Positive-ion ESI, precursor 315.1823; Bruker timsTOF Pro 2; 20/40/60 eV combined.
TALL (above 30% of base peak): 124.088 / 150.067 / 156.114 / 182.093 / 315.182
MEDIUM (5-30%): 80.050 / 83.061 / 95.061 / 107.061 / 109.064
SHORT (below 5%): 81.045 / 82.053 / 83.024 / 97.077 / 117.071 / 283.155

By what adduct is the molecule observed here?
[M+H]+
Which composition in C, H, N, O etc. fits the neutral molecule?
C17H22N4O2
Functional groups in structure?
methoxy; urea; benzene ring; pyrazole
Annotated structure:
COCCc1cc(NC(=O)NC2Cc3ccccc3C2)n(C)n1
